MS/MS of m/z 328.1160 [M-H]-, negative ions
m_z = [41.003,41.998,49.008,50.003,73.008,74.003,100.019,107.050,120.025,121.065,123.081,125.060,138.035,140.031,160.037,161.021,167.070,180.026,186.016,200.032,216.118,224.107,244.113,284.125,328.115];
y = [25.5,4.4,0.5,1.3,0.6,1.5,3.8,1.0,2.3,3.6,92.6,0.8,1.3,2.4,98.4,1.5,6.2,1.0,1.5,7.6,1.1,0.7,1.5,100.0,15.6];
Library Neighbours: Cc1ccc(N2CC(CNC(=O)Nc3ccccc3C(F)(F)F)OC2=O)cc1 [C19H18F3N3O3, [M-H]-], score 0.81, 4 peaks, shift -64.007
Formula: C16H18F3NO3
Diagnostic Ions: 41.998 = cyanate
Rdbe: 7
Groups: carboxylic acid; amide; benzene ring; trifluoromethyl
Smiles: O=C(O)CC1(CC(=O)Nc2ccc(C(F)(F)F)cc2)CCCC1
Instrument: Orbitrap ID-X, MSn scans merged into one pseudo-MS2
Collision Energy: merged NCE 20/30/40/60
